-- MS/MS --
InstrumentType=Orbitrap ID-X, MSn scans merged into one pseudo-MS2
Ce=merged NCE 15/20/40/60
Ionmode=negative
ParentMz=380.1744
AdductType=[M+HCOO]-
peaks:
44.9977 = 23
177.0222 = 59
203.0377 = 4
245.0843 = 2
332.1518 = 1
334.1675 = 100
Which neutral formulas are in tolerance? C18H26ClN3O (-0.7 ppm), C13H23F2N5O3 (-2.1 ppm), C13H26ClF4N3 (+3.2 ppm), C11H23ClFN9 (+3.9 ppm); 13 CHNOPSFCl formulas within 5 ppm. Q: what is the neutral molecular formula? C18H26ClN3O. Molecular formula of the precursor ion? C19H27ClN3O3-. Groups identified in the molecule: alcohol, tertiary amine, benzene ring, pyridine, aryl chloride. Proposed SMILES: CCN(CCO)CCCC(C)Nc1ccnc2cc(Cl)ccc12. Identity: Hydroxychloroquine.
